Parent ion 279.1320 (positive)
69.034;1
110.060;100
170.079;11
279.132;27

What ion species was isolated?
[M+H]+
Mass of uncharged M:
278.1242
Formulas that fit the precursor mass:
C12H17F3N2O2 (+1.8 ppm), C8H19N6O3P (-3.2 ppm), C9H19ClN6O2 (-3.9 ppm); 17 CHNOPSFCl formulas within 10 ppm
Determine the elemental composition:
C12H17F3N2O2
Equivalents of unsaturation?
4
In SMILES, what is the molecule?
C1N(Cc2nc(C)oc2C)CCCC1(O)C(F)(F)F
Which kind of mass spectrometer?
Bruker timsTOF Pro 2
Energy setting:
20 eV
CCS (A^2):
157.2
